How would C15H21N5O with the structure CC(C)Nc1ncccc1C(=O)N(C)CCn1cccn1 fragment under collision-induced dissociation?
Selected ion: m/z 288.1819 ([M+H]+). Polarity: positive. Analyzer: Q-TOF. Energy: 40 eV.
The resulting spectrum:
93.046, 6% C5H5N2+; 104.050, 2% C7H6N+; 121.040, 19% C6H5N2O+; 123.056, 4% C6H7N2O+; 145.077, 100% C9H9N2+; 163.087, 23% C9H11N2O+; 178.098, 4% C9H12N3O+
Collision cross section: 163.1
